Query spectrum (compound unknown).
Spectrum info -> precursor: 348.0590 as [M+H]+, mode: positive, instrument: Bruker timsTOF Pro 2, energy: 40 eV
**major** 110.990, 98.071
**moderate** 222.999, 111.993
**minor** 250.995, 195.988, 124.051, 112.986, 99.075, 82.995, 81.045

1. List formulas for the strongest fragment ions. 222.999 C9H7N2OS2+; 124.051 C5H6N3O+; 110.990 C5H3OS+; 98.071 C4H8N3+
2. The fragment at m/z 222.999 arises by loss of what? C5H7N3O
3. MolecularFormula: C14H13N5O2S2
4. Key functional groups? amide, thiophene, pyrazole, thiazole
5. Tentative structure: Cn1ccc(NC(=O)Cc2csc(NC(=O)c3cccs3)n2)n1
6. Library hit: N-(4-{[(1-methyl-1H-pyrazol-3-yl)carbamoyl]methyl}-1,3-thiazol-2-yl)thiophene-2-carboxamide
